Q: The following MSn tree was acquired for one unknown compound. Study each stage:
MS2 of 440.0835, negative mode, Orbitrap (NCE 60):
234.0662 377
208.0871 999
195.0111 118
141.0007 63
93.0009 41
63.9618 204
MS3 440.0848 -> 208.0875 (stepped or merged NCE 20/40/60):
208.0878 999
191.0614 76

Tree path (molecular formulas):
C22H19ClN3O3S- -(C9H9ClO3S)-> C13H10N3-
{"adduct": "[M+Cl]-", "formula": "C22H19N3O3S", "smiles": "CCS(=O)(=O)c1ccccc1C(=O)Nc1ccccc1-c1nc2ccccc2[nH]1"}
